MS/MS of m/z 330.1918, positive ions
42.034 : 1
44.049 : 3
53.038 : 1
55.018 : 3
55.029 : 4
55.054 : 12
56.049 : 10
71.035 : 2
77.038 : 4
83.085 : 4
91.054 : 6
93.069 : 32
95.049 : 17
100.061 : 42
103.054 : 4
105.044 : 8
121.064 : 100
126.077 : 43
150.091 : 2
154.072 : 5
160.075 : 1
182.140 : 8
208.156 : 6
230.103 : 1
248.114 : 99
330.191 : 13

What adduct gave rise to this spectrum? [M+H]+. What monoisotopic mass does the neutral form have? 329.1852. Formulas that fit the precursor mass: C9H27N7O4S (0.0 ppm), C12H24ClN9 (+0.6 ppm), C17H23N5O2 (-2.0 ppm), C16H27NO6 (+2.1 ppm), C12H26F3N5S (-4.8 ppm); 14 CHNOPSFCl formulas within 5 ppm. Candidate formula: C17H23N5O2. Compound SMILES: CC(Oc1ccccc1)C(=O)NCc1nnnn1C1CCCCC1. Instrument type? Orbitrap ID-X. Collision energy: NCE 15/20/30/60 merged.
